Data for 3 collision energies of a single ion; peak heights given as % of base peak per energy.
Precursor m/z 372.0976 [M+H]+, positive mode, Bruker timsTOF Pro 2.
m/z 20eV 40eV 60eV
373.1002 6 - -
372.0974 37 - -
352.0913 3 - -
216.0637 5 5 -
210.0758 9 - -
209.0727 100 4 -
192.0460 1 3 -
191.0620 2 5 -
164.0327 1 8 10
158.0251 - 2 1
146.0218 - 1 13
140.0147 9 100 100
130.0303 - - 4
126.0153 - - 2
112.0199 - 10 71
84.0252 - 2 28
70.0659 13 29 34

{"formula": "C16H13F4N3O3", "smiles": "O=C(c1cc(F)cnc1O)N1CCC(Oc2ccc(C(F)(F)F)cn2)C1"}
